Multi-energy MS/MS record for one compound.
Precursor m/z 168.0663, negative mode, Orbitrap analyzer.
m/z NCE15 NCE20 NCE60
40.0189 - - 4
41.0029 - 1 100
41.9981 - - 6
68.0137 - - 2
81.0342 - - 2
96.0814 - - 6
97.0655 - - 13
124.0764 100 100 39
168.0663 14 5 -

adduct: [M-H]-
fragments: 124.0764 C7H10NO-
formula: C8H11NO3
smiles: CC(C)(C)c1ncc(C(=O)O)o1
